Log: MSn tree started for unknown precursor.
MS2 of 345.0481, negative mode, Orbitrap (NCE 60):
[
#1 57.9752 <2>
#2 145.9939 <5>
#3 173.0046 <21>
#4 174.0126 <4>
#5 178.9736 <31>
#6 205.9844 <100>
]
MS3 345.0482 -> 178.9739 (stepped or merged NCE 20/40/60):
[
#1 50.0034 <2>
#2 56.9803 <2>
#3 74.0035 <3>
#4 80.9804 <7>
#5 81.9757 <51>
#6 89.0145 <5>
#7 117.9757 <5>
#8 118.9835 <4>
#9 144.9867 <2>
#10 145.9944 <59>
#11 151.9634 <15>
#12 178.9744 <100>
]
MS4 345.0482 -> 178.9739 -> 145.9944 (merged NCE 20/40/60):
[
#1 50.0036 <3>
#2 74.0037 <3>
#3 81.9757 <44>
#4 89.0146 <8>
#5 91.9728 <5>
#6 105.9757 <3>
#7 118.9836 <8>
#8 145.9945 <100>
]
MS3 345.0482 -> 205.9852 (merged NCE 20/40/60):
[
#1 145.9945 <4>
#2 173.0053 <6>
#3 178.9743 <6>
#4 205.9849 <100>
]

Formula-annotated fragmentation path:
C15H13N4O2S2- -(C7H9NO2)-> C8H4N3S2-
How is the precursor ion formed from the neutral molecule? [M-H]-
Write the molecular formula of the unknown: C15H14N4O2S2
Output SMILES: s1cnc2c1ccc1nc(NC(=O)NC3CCOC3C=C)sc12
